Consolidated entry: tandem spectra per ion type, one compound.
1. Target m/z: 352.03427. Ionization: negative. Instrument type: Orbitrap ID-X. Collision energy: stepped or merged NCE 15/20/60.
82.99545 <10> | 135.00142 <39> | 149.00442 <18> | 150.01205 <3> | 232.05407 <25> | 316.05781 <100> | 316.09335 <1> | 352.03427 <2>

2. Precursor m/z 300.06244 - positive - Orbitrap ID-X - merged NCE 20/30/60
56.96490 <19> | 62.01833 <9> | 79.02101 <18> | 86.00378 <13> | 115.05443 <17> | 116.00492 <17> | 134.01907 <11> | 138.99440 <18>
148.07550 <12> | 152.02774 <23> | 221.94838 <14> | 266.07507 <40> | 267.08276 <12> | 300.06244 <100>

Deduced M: 317.0649 from 352.03427 as [M+Cl]-; 317.0657 from 300.06244 as [M+H-H2O]+.
{"formula": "C15H15N3OS2", "fragments": "from the [M+H-H2O]+ precursor, 152.02774 C6H6N3S+; 134.01907 C8H6S+", "smiles": "OC(CNc1nc2cnccc2s1)(c1cccs1)C1CC1"}
